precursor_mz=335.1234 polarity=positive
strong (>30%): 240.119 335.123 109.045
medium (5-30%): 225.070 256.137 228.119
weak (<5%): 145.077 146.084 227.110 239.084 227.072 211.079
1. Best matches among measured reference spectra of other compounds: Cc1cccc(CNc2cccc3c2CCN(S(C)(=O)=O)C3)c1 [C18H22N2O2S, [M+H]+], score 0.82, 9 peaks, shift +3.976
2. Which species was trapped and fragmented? [M+H]+
3. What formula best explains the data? C17H19FN2O2S
4. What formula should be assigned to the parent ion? C17H20FN2O2S+
5. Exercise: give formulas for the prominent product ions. 256.137 C16H17FN2+, 240.119 C16H15FN+, 228.119 C15H15FN+, 225.070 C10H13N2O2S+, 109.045 C7H6F+
6. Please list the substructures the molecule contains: aniline nitrogen; sulfonamide; benzene ring; aryl fluoride
7. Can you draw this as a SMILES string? CS(=O)(=O)N1CCc2c(cccc2NCc2cccc(F)c2)C1
8. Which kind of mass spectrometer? Bruker timsTOF Pro 2
9. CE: 20 eV
10. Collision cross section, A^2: 175.6
